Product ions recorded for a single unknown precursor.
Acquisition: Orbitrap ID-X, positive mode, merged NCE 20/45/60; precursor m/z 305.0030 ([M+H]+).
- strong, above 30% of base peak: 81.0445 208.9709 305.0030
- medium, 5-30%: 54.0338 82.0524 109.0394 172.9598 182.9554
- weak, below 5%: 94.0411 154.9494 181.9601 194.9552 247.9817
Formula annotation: C12H9BrN4O
Deduced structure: Brc1cccc(-c2noc(Cn3ccnc3)n2)c1
